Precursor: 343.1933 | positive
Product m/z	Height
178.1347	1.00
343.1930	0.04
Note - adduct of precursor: [M+H]+. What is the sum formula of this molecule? C19H23FN4O. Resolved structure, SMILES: C1CN(Cc2ccccn2)CCN1C(=O)NCCc1cccc(F)c1. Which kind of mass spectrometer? Bruker timsTOF Pro 2. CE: 20 eV. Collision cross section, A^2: 171.6.
